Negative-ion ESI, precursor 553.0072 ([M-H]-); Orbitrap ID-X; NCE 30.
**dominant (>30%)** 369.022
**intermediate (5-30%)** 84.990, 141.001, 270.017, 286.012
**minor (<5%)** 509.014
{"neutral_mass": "554.0138", "formula": "C21H13ClF6N2O5S", "precursor_ion": "C21H12ClF6N2O5S-", "groups": "carboxylic acid; sulfonamide; benzene ring; pyridine; trifluoromethyl; aryl chloride", "smiles": "O=C(O)c1ccc(S(=O)(=O)N(Cc2ccc(OC(F)(F)F)cc2)c2ncc(C(F)(F)F)cc2Cl)cc1"}
